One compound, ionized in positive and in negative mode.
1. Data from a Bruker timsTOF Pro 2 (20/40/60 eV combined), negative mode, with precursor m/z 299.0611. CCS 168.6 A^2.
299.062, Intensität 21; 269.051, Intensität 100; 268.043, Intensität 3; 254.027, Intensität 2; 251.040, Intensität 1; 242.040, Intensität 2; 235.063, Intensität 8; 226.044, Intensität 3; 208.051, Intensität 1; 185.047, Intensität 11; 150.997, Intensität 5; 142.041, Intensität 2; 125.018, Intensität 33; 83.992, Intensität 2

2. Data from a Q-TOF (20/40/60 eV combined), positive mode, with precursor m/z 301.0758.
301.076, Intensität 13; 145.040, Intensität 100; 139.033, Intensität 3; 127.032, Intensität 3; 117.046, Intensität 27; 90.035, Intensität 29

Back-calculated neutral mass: 300.0684 from 299.0611 as [M-H]-, 300.0685 from 301.0758 as [M+H]+.
Formula: C14H12N4O2S
Fragments: from the [M-H]- precursor, 269.051 C13H9N4OS-; 150.997 C6H3N2OS-; 125.018 C5H5N2S-
Smiles: O=C(Nc1nc2c(s1)COCC2)c1cccc2cn[nH]c12
